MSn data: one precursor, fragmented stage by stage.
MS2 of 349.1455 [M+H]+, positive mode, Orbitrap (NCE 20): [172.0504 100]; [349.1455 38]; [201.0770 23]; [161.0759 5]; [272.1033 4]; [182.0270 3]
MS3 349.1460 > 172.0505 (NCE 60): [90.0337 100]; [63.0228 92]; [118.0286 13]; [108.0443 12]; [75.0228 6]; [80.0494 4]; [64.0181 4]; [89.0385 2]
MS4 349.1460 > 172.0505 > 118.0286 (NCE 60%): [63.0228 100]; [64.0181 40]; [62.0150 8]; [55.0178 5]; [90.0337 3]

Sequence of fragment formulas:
C20H18FN4O+ -(C11H12FN)-> C9H6N3O+ -(C2H2N2)-> C7H4NO+
Question: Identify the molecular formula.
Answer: C20H17FN4O
Question: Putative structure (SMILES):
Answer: O=C(c1ccc(-n2cncn2)cc1)N1CC=C(c2ccc(F)cc2)CC1
